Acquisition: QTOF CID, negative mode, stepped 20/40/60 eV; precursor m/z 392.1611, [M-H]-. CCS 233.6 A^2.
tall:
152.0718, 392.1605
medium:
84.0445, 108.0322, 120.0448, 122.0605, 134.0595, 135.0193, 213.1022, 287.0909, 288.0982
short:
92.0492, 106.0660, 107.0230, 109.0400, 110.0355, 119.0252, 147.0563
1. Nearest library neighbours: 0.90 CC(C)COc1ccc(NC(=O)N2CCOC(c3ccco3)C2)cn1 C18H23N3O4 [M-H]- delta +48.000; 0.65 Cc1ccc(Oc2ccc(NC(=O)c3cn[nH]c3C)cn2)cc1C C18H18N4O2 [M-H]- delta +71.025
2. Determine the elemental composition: C22H23N3O4
3. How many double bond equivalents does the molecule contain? 13
4. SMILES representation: O=C(Nc1ccc(OCCc2ccccc2)nc1)N1CCOC(c2ccco2)C1
